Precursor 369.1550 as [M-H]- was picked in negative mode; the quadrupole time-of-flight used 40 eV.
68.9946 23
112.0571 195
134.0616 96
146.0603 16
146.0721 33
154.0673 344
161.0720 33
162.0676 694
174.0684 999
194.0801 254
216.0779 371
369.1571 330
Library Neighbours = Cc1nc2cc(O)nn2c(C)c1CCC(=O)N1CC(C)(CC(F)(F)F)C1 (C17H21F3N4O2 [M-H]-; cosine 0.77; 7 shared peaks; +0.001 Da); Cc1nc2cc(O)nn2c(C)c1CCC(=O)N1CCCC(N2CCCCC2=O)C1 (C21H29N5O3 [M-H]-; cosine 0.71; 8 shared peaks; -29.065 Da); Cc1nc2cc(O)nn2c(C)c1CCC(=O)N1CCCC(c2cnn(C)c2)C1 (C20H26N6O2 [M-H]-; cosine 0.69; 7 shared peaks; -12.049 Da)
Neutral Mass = 370.1617
Candidate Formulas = C17H21F3N4O2 (+1.7 ppm), C13H23N8O3P (-2.2 ppm), C19H27FO4S (+2.3 ppm), C11H24ClFN8O3 (-5.7 ppm), C14H22N6O6 (+5.9 ppm); 79 CHNOPSFCl formulas within 10 ppm
Formula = C17H21F3N4O2
Fragments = 216.0779 C11H10N3O2-; 162.0676 C8H8N3O-; 154.0673 C8H9FNO-
Smiles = Cc1nc2cc(O)nn2c(C)c1CCC(=O)N1CCC(C(F)(F)F)CC1
Name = 3-{2-hydroxy-5,7-dimethylpyrazolo[1,5-a]pyrimidin-6-yl}-1-[4-(trifluoromethyl)piperidin-1-yl]propan-1-one
